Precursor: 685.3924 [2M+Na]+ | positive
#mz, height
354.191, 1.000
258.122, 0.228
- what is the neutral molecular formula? C17H25N5O2
- Elemental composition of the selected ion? C34H50N10NaO4+
- Exam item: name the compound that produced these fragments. 3-(3,5-dimethyl-1H-pyrazol-1-yl)-N-[1-(5-methyl-1,2,4-oxadiazol-3-yl)cyclopentyl]butanamide
- Can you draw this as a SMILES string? Cc1cc(C)n(C(C)CC(=O)NC2(c3noc(C)n3)CCCC2)n1
- Instrument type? Bruker timsTOF Pro 2
- Energy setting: 40 eV
- Collision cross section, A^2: 260.3
